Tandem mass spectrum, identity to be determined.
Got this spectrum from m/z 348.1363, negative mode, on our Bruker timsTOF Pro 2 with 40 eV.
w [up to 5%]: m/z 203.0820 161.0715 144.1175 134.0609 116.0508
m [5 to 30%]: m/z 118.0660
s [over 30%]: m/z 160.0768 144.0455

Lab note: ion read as [M-H]-, so M = 348.1363 + 1.0073 = 349.1436 Da.
10 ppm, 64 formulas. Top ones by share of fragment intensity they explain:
C15H22F3N3OS 0.0 ppm, 100%
C17H20FN3O4 -0.6 ppm, 100%
C20H19N3O3 +2.7 ppm, 100%
C10H17F2N9O3 +3.8 ppm, 100%
C14H20N7O2P +5.6 ppm, 100%
Tied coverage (C20H19N3O3 / C17H20FN3O4). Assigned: C20H19N3O3 | +2.7 ppm | RDBE 13
Top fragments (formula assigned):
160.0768 C10H10NO-, loss of C10H8N2O2
144.0455 C9H6NO-, loss of C11H12N2O2
118.0660 C8H8N-, loss of C12H10N2O3
Interpreted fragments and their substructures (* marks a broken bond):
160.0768 *C(C)c1cccc(NC(C)=O)c1
144.0455 *c1cc2ccccc2c(=O)[nH]1
These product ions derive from CC(=O)Nc1cccc(C(C)NC(=O)c2cc3ccccc3c(=O)[nH]2)c1, molecular formula C20H19N3O3.
